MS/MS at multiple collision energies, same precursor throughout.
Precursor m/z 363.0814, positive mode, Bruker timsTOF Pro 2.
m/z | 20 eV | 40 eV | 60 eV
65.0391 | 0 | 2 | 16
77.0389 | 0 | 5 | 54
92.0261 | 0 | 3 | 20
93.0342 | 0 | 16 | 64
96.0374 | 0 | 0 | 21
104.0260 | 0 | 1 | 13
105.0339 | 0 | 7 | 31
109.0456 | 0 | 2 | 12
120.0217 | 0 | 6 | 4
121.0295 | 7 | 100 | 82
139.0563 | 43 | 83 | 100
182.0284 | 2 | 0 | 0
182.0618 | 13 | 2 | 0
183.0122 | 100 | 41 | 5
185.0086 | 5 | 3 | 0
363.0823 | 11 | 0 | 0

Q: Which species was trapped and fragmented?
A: [M+H]+
Q: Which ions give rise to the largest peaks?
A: 139.0563 C8H8FO+; 109.0456 C7H6F+; 105.0339 C7H5O+; 104.0260 C7H4O+; 96.0374 C6H5F+; 92.0261 C6H4O+; 77.0389 C6H5+
Q: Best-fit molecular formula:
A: C17H15FN2O4S
Q: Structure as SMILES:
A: COc1ccc(Cc2noc(-c3ccc(S(C)(=O)=O)cc3)n2)cc1F
